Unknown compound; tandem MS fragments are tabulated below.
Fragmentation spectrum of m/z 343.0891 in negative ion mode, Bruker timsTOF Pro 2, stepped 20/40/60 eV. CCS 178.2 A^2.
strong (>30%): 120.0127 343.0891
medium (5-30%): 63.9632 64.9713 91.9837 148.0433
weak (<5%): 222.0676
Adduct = [M-H]-
Neutral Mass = 344.0961
Precursor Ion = C15H20ClN2O3S-
Fragments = 148.0433 C5H10NO2S-; 120.0127 C3H6NO2S-; 64.9713 HO2S-
Formula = C15H21ClN2O3S
Rdbe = 6
Groups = amide; sulfonamide; benzene ring; aryl chloride
Name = N-[2-(3-chlorophenyl)propan-2-yl]-3-(1,1-dioxo-1lambda6,2-thiazolidin-2-yl)propanamide
Smiles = CC(C)(NC(=O)CCN1CCCS1(=O)=O)c1cccc(Cl)c1
